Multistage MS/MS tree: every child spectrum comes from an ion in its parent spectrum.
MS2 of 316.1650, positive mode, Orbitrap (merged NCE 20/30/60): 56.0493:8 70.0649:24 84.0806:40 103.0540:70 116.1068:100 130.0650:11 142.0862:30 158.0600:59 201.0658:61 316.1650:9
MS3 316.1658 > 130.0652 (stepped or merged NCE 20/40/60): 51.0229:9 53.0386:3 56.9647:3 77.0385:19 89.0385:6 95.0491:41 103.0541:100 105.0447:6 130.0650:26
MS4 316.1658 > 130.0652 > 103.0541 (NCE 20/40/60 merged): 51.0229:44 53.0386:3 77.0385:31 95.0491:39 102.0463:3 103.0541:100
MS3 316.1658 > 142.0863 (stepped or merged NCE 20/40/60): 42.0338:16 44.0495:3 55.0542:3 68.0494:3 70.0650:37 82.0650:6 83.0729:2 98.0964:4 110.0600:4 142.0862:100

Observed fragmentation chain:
C17H22N3O3+ -(C8H14N2O3)-> C9H8N+ -(CHN)-> C8H7+
C17H22N3O3+ -(C10H10N2O)-> C7H12NO2+
Which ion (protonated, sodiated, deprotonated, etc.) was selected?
[M+H]+
What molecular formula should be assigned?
C17H21N3O3
SMILES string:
COC1CCCN(C(=O)NCc2coc(-c3ccccc3)n2)C1
